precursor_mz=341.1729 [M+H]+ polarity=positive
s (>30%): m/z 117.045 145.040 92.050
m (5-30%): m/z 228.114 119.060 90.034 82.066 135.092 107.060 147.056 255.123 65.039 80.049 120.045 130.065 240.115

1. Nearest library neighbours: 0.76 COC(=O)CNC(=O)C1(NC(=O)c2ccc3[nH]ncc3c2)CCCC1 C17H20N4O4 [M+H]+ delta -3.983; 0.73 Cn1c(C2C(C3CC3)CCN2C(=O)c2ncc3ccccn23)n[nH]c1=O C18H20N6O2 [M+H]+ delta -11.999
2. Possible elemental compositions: C17H20N6O2 (+2.5 ppm), C14H26F2N2O3S (+7.1 ppm), C15H30Cl2N2O2 (-8.3 ppm); 49 CHNOPSFCl formulas within 10 ppm
3. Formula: C17H20N6O2
4. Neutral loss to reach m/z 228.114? C4H7N3O
5. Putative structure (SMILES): COCc1n[nH]c(C2CCCCN2C(=O)c2ccc3cncn3c2)n1
6. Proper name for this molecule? 1-{imidazo[1,5-a]pyridine-6-carbonyl}-2-[3-(methoxymethyl)-1H-1,2,4-triazol-5-yl]piperidine
7. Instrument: Bruker timsTOF Pro 2
8. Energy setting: 60 eV
9. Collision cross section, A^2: 188.3
